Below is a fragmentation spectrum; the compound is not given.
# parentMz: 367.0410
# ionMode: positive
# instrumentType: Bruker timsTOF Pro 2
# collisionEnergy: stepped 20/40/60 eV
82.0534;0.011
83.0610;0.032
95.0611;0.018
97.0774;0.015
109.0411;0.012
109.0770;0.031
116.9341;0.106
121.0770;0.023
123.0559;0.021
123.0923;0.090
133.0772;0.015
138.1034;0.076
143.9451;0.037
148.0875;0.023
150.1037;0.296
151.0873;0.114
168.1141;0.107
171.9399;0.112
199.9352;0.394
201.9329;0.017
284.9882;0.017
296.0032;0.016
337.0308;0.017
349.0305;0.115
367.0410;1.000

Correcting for [M+H]+, the parent compound comes out at 367.0410 - 1.0073 = 366.0337 Da.
Allowing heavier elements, C14H15BrN4O3 fits at +2.7 ppm (RDBE 9).
Given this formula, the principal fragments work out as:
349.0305 C14H14BrN4O2+, loss of water (H2O)
199.9352 C6H3BrNO2+, loss of C8H13N3O
171.9399 C5H3BrNO+, loss of C9H13N3O2
151.0873 C8H11N2O+, loss of C6H5BrN2O2
150.1037 C8H12N3+, loss of C6H4BrNO3
Assign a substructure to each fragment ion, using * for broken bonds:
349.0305 *CCC(NC(=O)c1c[nH]c(=O)c(Br)c1)C(*)c1nccn1C
199.9352 *C(=O)c1c[nH]c(=O)c(Br)c1
171.9399 *c1c[nH]c(=O)c(Br)c1
151.0873 *C1CCOC1c1nccn1C
Thus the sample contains 5-bromo-N-[(2S,3S)-2-(1-methyl-1H-imidazol-2-yl)oxolan-3-yl]-6-oxo-1,6-dihydropyridine-3-carboxamide (C14H15BrN4O3), drawn as Cn1ccnc1C1OCCC1NC(=O)c1c[nH]c(=O)c(Br)c1.
